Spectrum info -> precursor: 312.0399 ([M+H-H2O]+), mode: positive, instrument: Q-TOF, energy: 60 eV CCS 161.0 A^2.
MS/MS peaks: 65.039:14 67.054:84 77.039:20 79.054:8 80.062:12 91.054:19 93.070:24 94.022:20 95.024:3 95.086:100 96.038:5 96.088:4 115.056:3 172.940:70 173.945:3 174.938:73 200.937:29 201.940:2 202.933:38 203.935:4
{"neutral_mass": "329.0427", "precursor_ion": "C14H16BrFNO+", "fragments": "200.937 C7H3BrFO+, 172.940 C6H3BrF+, 95.086 C7H11+, 93.070 C7H9+, 67.054 C5H7+", "formula": "C14H17BrFNO2", "rdbe": "6", "groups": "amide, alcohol, benzene ring, aryl fluoride, aryl bromide", "smiles": "CC1(O)CCC(NC(=O)c2ccc(Br)c(F)c2)CC1"}
